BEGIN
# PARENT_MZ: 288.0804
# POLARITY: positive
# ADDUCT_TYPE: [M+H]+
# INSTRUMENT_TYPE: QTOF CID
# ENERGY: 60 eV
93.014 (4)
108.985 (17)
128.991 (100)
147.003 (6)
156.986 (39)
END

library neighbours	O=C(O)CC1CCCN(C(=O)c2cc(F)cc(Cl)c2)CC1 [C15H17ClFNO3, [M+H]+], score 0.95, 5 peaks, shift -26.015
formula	C13H15ClFNO3
precursor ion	C13H16ClFNO3+
smiles	c1cc(F)c(Cl)c(C(=O)NCC(C)(C)C(=O)OC)c1
